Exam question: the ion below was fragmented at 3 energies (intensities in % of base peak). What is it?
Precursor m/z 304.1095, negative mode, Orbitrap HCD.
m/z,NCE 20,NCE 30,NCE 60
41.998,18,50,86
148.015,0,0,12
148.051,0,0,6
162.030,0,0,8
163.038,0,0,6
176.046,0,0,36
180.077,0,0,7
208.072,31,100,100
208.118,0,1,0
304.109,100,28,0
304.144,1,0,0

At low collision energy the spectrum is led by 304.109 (C15H15FN3O3-); at high energy, 208.072 (C9H10N3O3-) takes over.
adduct: [M-H]-
formula: C15H16FN3O3
smiles: COCCN1CC2=C(C1=O)C(c1ccccc1F)NC(=O)N2
